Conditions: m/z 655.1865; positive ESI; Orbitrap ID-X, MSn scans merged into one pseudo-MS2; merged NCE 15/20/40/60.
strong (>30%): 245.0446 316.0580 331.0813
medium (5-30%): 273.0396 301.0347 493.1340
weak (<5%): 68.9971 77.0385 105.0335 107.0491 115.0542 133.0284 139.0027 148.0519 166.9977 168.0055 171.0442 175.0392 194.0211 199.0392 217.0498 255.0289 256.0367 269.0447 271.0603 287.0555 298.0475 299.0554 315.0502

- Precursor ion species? [M+H]+
- Elemental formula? C29H34O17
- Parent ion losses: C6H10O5 (an anhydrohexose) to 493.1340
- Predicted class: Isoflavonoids / Isoflavonoid O-glycosides
- Annotated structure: COc1cc2occ(-c3ccc(OC4OC(COC5OC(CO)C(O)C(O)C5O)C(O)C(O)C4O)c(O)c3)c(=O)c2c(OC)c1O
